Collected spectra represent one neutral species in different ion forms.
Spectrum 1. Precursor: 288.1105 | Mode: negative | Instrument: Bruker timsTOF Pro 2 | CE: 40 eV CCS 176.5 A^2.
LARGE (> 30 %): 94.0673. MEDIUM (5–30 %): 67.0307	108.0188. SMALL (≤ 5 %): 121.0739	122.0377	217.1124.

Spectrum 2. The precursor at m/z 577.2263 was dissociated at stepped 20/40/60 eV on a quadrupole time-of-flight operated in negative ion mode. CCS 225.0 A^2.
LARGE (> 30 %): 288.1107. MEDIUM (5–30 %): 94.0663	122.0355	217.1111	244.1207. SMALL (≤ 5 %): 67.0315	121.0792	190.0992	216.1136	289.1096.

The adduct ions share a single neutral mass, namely 289.1178 from 288.1105 as [M-H]-; 289.1168 from 577.2263 as [2M-H]-.
{"formula": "C13H15N5O3", "fragments": "from the [M-H]- precursor, 122.0377 C5H4N3O-; 108.0188 C4H2N3O-; 67.0307 C3H3N2-", "smiles": "Cn1ncc(C2CC2)c1C(=O)Nc1cnn(CC(=O)O)c1"}
